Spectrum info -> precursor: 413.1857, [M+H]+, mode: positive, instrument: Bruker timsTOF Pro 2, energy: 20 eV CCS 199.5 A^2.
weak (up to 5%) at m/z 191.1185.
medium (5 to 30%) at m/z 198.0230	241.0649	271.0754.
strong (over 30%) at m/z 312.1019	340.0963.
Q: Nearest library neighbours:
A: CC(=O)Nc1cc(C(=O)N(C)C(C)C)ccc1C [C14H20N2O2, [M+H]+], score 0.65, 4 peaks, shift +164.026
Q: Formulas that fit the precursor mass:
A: C18H28N4O5S (+0.9 ppm), C21H33ClN2S2 (+2.6 ppm), C23H34Cl2S (+6.3 ppm), C15H24N8O6 (-8.4 ppm); 127 CHNOPSFCl formulas within 10 ppm
Q: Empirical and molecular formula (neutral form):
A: C18H28N4O5S
Q: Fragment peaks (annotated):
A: 340.0963 C14H18N3O5S+, 312.1019 C13H18N3O4S+, 271.0754 C11H15N2O4S+, 198.0230 C8H8NO3S+
Q: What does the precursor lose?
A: C4H11N (diethylamine) to 340.0963
Q: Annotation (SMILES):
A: CCN(CC)C(=O)CN(C)C(=O)CN(C)S(=O)(=O)c1ccc(NC(C)=O)cc1
